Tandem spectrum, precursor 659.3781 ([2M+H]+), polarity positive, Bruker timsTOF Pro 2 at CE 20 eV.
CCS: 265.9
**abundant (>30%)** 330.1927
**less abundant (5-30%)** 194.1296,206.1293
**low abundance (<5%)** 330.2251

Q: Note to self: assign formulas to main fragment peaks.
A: 330.1927 C17H24N5O2+; 206.1293 C11H16N3O+; 194.1296 C10H16N3O+
Q: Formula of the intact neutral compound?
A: C17H23N5O2
Q: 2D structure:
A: Cc1cc[nH]c1C(=O)NCC1CCC(=O)N(C)C1c1cnn(C)c1
